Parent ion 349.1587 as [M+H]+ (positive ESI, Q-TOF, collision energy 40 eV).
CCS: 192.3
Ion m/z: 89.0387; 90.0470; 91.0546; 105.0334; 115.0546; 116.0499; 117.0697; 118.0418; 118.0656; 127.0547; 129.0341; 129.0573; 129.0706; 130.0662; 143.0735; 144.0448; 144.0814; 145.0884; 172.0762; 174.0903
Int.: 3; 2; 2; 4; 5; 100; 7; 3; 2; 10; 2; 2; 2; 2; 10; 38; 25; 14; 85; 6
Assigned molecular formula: C18H24N2O3S
Which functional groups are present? amide; sulfonamide; benzene ring
Suggested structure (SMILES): O=C(NC1CC1)c1ccc(CN(C2CC2)S(=O)(=O)CC2CC2)cc1
